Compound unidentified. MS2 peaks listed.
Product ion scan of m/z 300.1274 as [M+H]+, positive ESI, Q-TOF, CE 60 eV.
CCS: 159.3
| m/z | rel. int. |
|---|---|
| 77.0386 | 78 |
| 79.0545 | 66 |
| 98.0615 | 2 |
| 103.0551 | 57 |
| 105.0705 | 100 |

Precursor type [M+H]+; M(neutral) = 300.1274 - 1.0073 = 299.1201 Da.
Mass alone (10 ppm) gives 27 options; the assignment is C14H21NO4S, error +3.3 ppm, RDBE 5.
Top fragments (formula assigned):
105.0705 C8H9+, loss of C6H13NO4S
103.0551 C8H7+, loss of C6H15NO4S
79.0545 C6H7+, loss of C8H15NO4S
77.0386 C6H5+, loss of C8H17NO4S; phenyl
Final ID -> c1(S(=O)(=O)N(CCC(=O)O)C(C)C)ccccc1CC | C14H21NO4S
